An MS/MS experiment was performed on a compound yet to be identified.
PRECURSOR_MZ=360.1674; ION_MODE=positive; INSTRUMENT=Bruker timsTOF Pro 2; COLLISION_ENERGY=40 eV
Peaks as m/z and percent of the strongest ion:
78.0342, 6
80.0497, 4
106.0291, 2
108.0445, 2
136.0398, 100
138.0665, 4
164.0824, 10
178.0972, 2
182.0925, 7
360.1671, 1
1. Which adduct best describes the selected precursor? [M+H]+
2. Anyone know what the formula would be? C17H21N5O4
3. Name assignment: 3-({[4-(2-methoxypyridine-3-carbonyl)morpholin-2-yl]methyl}amino)-1-methyl-1,2-dihydropyrazin-2-one
4. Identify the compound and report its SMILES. c1cnc(NCC2CN(C(=O)c3cccnc3OC)CCO2)c(=O)n1C
